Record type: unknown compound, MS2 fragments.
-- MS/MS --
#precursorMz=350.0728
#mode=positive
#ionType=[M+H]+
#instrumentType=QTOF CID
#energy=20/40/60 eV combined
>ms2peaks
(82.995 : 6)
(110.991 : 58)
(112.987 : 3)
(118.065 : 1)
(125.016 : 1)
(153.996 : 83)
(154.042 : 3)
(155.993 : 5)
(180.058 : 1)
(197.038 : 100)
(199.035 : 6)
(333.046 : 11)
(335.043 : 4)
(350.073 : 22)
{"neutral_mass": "349.0652", "precursor_ion": "C16H17ClN3O2S+", "fragments": "333.046 C16H14ClN2O2S+, 153.996 C6H4NO2S+, 110.991 C5H3OS+, 82.995 C4H3S+", "neutral_losses": "H3N (ammonia) to 333.046", "formula": "C16H16ClN3O2S", "rdbe": "10", "groups": "amide; secondary amine; benzene ring; piperazine; thiophene; aryl chloride", "smiles": "NC(=O)c1ccc(C(=O)N2CCNCC2c2ccccc2Cl)s1", "name": "5-[2-(2-chlorophenyl)piperazine-1-carbonyl]thiophene-2-carboxamide"}
